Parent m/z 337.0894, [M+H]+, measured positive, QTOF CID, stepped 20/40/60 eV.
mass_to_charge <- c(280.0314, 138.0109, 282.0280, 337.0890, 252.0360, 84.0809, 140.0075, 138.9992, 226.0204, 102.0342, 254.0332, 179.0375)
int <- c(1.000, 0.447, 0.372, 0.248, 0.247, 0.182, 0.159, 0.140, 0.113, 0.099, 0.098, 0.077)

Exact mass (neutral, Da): 336.0812. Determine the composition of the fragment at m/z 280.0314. C12H11ClN3OS+. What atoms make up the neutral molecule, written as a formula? C15H17ClN4OS. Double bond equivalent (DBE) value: 9. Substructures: amide, thioether, benzene ring, aryl chloride. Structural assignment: C1CC1NC(=O)C(C)Sc1nnc(-c2ccccc2Cl)n1C. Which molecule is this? 2-{[5-(2-chlorophenyl)-4-methyl-4H-1,2,4-triazol-3-yl]sulfanyl}-N-cyclopropylpropanamide.
